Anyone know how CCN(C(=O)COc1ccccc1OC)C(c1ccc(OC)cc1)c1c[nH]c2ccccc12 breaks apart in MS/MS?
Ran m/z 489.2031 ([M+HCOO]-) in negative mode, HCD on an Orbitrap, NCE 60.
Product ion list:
148.0756 30
123.0442 100
108.0208 72
